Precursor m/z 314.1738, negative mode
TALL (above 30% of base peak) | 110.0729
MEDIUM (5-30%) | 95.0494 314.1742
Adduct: [M-H]-
Candidate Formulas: C15H21N7O (+1.0 ppm), C15H29N3S2 (+2.5 ppm), C12H22FN7O2 (-2.6 ppm); 21 CHNOPSFCl formulas within 10 ppm
Formula: C15H21N7O
Precursor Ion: C15H20N7O-
Groups: urea, piperidine, pyrazole, pyrimidine
Smiles: Cc1cc(NC(=O)NC2CCN(c3ncccn3)CC2)n(C)n1
Instrument: Bruker timsTOF Pro 2
Collision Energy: 20 eV
Ccs: 188.6
